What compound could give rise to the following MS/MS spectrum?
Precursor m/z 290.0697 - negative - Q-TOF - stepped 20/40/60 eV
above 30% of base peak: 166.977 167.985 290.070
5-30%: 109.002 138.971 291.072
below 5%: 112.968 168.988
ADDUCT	[M-H]-
FORMULA	C10H12F3N5S
GROUPS	aniline nitrogen, pyrazole, trifluoromethyl
SMILES	c1(C)c(CNc2nnc(C(F)(F)F)s2)c(C)nn1C
